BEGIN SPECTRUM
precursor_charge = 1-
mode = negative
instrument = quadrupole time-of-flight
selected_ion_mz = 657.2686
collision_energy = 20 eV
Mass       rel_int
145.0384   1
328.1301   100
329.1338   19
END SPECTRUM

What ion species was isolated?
[2M-H]-
Formula:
C17H19N3O4
Write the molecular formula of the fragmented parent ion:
C34H37N6O8-
Which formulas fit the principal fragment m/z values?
328.1301 C17H18N3O4-
